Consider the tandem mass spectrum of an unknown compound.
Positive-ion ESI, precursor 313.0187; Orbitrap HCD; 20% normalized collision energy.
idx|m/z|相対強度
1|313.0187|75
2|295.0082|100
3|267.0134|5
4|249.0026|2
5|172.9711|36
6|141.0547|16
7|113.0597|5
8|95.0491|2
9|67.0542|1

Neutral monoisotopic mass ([M+H]+): 313.0187 - 1.0073 = 312.0114 Da
The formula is C12H13BrN2O3 (+1.5 ppm, RDBE 7).
Explaining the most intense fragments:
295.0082 C12H12BrN2O2+, loss of water (H2O)
267.0134 C11H12BrN2O+, loss of formic acid (or H2O + CO) (CH2O2)
172.9711 C5H6BrN2+, loss of C7H8O3
141.0547 C7H9O3+, loss of C5H5BrN2
113.0597 C6H9O2+, loss of C6H5BrN2O
Matched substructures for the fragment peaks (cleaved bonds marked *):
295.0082 *C(=O)C1CCC(C(=O)Nc2ccc(Br)cn2)C1
267.0134 *C1CCC(C(=O)Nc2ccc(Br)cn2)C1
172.9711 *Nc1ccc(Br)cn1
141.0547 *C(=O)C1CCC(C(=O)O)C1
Everything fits O=C(O)C1CCC(C(=O)Nc2ccc(Br)cn2)C1, a C12H13BrN2O3 molecule.
No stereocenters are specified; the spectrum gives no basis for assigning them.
